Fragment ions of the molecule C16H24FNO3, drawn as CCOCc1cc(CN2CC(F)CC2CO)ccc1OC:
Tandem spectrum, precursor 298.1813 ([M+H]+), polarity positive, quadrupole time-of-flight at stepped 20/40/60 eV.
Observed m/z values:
# Ion m/z,Relative,assignment
77.040,8,
79.055,11,
91.055,5,C4H8FO+
103.055,9,C5H8FO+
105.071,28,C5H10FO+
135.081,66,
179.108,100,
